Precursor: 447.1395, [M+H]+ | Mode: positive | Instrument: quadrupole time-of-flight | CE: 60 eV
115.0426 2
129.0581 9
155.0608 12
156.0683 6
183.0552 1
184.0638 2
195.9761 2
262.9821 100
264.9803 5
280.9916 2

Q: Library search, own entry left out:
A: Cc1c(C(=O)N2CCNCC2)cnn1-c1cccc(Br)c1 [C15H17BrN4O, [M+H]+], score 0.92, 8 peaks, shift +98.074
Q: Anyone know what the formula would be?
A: C21H27BrN4O2
Q: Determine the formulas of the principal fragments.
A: 262.9821 C11H8BrN2O+; 156.0683 C10H8N2+; 155.0608 C10H7N2+
Q: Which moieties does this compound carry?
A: amide; primary amine; benzene ring; piperidine; pyrazole; aryl bromide
Q: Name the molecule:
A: 2-{1-[1-(2-bromophenyl)-5-methyl-1H-pyrazole-3-carbonyl]piperidin-3-yl}oxan-4-amine
Q: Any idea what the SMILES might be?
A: Cc1cc(C(=O)N2CCCC(C3CC(N)CCO3)C2)nn1-c1ccccc1Br
